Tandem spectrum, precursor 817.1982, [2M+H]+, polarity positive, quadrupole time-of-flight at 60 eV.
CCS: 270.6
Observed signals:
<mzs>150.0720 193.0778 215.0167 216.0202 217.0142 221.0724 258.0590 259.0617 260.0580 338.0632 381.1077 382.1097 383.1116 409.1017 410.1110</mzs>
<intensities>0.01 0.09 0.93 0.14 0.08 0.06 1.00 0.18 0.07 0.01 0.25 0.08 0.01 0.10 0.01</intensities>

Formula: C22H17FN2O3S. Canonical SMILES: O=C1NCCN(C(=O)c2cc3c(s2)-c2ccccc2OC3)C1c1ccccc1F.
